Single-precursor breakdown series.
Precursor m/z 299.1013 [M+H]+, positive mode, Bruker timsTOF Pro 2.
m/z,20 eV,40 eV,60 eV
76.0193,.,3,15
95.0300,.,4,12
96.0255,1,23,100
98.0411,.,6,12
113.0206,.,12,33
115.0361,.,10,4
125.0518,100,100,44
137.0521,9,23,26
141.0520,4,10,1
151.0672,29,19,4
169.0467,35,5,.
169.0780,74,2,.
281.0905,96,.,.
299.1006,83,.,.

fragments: 281.0905 C14H12F3N2O+
formula: C14H13F3N2O2
smiles: c1(F)ccc(OCC(O)CNc2cccc(F)n2)cc1F
